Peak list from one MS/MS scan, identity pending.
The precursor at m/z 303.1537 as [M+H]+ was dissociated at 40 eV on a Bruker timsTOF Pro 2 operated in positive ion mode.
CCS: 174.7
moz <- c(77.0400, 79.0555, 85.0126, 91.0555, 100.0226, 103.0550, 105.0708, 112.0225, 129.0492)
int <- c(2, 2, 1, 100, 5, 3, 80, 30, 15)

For [M+H]+ the neutral molecule weighs 303.1537 - 1.0073 = 302.1464.
10 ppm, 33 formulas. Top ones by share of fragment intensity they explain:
C14H23FN2O2S 0.0 ppm, 100%
C17H22N2OS +3.8 ppm, 100%
C14H20F2N2O3 +7.4 ppm, 99%
C10H19FN8S +8.9 ppm, 100%
Fragments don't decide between C17H22N2OS and C10H19FN8S here. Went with C17H22N2OS (+3.8 ppm, RDBE 8).
Fragment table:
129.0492 C5H9N2S+, loss of C12H14O
112.0225 C5H6NS+, loss of C12H17NO
100.0226 C4H6NS+, loss of C13H17NO
91.0555 C7H7+, loss of C10H16N2OS; benzyl/tropylium
Substructure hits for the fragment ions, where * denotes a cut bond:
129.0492 *NCCc1cscn1
112.0225 *CCc1cscn1
100.0226 *Cc1cscn1
91.0555 *C(*)c1ccccc1
The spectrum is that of 3-methyl-2-phenyl-N-[2-(1,3-thiazol-4-yl)ethyl]pentanamide, C17H22N2OS, SMILES c1(C(C(=O)NCCc2cscn2)C(C)CC)ccccc1.
Caveat: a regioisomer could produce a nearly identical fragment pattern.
